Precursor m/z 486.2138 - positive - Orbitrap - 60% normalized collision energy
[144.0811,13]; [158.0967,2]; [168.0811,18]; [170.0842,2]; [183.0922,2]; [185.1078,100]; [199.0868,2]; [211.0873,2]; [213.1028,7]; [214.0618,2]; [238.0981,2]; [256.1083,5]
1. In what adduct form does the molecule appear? [M+H-H2O]+
2. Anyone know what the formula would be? C27H29N5O5
3. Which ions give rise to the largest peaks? 256.1083 C14H14N3O2+, 213.1028 C13H13N2O+, 185.1078 C12H13N2+, 168.0811 C12H10N+, 144.0811 C10H10N+
4. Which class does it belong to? Diazanaphthalenes / Benzodiazines
5. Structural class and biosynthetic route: Alkaloids; Anthranilic acid alkaloids; Quinazoline alkaloids
6. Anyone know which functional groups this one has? lactam, alcohol, secondary amine, benzene ring, pyrimidine
7. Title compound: Scequinadoline I
8. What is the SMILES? CC(C)C1(O)NC(=O)C(CC2(O)c3ccccc3N3C(=O)C(C)(C)NC32)n2c1nc1ccccc1c2=O
9. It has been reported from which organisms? Pseudallescheria boydii
